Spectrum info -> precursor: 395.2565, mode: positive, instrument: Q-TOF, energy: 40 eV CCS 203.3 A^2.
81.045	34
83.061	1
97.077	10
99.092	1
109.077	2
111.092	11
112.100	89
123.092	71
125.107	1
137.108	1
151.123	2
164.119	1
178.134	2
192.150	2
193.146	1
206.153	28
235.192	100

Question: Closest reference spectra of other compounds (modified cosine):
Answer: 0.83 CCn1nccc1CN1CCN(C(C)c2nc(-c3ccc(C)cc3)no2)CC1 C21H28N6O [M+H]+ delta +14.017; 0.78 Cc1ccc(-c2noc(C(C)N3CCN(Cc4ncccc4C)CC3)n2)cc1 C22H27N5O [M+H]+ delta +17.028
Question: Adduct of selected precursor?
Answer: [M+H]+
Question: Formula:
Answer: C22H30N6O
Question: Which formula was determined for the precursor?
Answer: C22H31N6O+
Question: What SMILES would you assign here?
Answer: Cc1ccc(-c2noc(C(C)N3CCN(Cc4ccn(C(C)C)n4)CC3)n2)cc1
